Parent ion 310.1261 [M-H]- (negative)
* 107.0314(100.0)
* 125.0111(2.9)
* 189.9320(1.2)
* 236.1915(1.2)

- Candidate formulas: C16H19F2NO3 (+0.2 ppm), C11H20ClF2N5O (+3.0 ppm), C14H16F3N5 (-7.7 ppm); 29 CHNOPSFCl formulas within 10 ppm
- Provide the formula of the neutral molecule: C16H19F2NO3
- Give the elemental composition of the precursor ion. C16H18F2NO3-
- What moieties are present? carboxylic acid; amide; benzene ring; piperidine; aryl fluoride
- Which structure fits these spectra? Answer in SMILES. Cc1cc(F)c(C(=O)N2CCCCC2CCC(=O)O)cc1F
- Assigned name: 3-[1-(2,5-difluoro-4-methylbenzoyl)piperidin-2-yl]propanoic acid
- Instrument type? Bruker timsTOF Pro 2
- Energy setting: 60 eV
- CCS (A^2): 178.1
